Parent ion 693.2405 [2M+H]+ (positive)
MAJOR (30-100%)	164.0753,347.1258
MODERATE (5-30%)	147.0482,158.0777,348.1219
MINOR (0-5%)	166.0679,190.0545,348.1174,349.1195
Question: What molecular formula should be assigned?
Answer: C15H20F2N2O3S
Question: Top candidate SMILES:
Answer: O=C(NCCc1c(F)cccc1F)NCC1CCS(=O)(=O)CC1
Question: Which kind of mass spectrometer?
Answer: Bruker timsTOF Pro 2
Question: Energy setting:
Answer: 40 eV
Question: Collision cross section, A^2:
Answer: 244.5
